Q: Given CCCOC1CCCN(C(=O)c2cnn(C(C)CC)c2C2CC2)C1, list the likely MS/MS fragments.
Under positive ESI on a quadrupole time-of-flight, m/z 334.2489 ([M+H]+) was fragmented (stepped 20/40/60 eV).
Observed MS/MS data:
Big peaks	80.0498 107.0611 135.0562 191.1186
Mid-size peaks	334.2493
Small peaks	108.0454 163.1236
CCS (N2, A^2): 181.9
